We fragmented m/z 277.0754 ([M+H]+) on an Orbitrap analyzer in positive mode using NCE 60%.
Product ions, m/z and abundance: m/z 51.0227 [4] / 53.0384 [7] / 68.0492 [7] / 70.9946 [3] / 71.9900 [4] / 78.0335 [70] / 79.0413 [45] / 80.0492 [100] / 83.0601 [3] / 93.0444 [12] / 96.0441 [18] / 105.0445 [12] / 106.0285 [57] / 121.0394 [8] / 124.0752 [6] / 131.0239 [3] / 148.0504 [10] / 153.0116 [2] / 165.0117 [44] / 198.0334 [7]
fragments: 106.0285 C6H4NO+; 80.0492 C5H6N+; 78.0335 C5H4N+
formula: C12H12N4O2S
groups: amide, pyridine
smiles: O=C(Nc1nnc(C2CCOC2)s1)c1cccnc1
